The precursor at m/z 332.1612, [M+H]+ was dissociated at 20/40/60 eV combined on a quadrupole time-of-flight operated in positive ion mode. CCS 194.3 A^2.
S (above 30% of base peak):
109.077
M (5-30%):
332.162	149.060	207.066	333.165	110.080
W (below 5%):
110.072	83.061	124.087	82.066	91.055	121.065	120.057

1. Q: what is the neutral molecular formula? C17H21N3O4
2. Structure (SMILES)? Cc1cc(C(=O)NC(C)c2cnn(C)c2)cc(C)c1OCC(=O)O
